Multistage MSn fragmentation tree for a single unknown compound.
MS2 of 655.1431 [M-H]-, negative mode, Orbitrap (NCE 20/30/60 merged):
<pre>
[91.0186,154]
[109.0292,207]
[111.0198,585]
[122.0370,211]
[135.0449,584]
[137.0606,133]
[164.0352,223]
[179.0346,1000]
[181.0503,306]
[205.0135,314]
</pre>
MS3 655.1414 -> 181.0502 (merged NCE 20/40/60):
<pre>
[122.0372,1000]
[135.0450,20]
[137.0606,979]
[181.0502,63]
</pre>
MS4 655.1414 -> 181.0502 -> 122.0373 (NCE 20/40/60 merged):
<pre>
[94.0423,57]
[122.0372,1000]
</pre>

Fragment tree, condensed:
C30H27N2O15- -(C21H18N2O11)-> C9H9O4- -(C2H3O2)-> C7H6O2-
Question: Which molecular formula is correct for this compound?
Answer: C30H28N2O15
Question: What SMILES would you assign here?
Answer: C=C(Oc1cc(C(=O)OCC2OC(n3ccc(=O)[nH]c3=O)C(OC(C)=O)C2OC(=O)c2c(C)cc(O)cc2OC)ccc1O)C(=O)O
